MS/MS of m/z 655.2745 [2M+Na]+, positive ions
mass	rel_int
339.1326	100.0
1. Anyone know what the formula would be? C17H20N2O4
2. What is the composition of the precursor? C34H40N4NaO8+
3. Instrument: Bruker timsTOF Pro 2
4. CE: stepped 20/40/60 eV
5. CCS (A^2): 256.5
